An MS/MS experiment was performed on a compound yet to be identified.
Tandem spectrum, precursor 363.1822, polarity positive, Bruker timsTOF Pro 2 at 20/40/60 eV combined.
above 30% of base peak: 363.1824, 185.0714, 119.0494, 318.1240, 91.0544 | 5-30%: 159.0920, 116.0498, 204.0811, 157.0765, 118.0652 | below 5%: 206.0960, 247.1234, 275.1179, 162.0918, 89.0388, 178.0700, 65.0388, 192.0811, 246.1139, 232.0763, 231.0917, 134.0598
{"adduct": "[M+H]+", "neutral_losses": "C2H7N (dimethylamine or ethylamine) to 318.1240", "formula": "C21H22N4O2", "smiles": "c1(CNC(=O)c2cnc(C)n2-c2ccccc2)cccc(C(=O)NCC)c1"}
